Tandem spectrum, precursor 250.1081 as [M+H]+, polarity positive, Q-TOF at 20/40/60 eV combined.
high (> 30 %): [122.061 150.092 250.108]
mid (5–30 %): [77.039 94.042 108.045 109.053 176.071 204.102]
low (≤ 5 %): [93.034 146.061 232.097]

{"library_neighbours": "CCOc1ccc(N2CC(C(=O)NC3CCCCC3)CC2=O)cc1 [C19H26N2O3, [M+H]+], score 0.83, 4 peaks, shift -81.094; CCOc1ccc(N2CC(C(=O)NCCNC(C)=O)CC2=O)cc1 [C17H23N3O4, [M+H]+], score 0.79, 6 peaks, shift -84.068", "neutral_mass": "249.1001", "candidate_formulas": "C13H15NO4 (+2.9 ppm), C11H20FNS2 (-5.2 ppm), C7H16N5O3P (+7.0 ppm), C8H15F4NO3 (+8.1 ppm); 11 CHNOPSFCl formulas within 10 ppm", "formula": "C13H15NO4", "rdbe": "7", "smiles": "CCOc1ccc(N2CC(C(=O)O)CC2=O)cc1", "name": "1-(4-ethoxyphenyl)-5-oxopyrrolidine-3-carboxylic acid"}
